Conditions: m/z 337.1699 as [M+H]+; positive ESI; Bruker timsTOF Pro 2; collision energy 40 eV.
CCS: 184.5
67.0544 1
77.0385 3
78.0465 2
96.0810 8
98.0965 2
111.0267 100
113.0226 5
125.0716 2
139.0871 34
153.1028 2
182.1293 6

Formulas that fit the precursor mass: C16H24N4O2S (+1.9 ppm), C18H25ClN2O2 (+6.4 ppm), C9H21FN10OS (+6.5 ppm); 43 CHNOPSFCl formulas within 10 ppm. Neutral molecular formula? C16H24N4O2S. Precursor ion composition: C16H25N4O2S+. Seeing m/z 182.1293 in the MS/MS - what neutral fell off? C7H9NOS. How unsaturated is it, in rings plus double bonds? 7. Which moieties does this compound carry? amide; tertiary amine; urea; piperidine; thiophene. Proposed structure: Cc1ccc(CNC(=O)CN2CCC(N3CCNC3=O)CC2)s1. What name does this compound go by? N-[(5-methylthiophen-2-yl)methyl]-2-[4-(2-oxoimidazolidin-1-yl)piperidin-1-yl]acetamide.
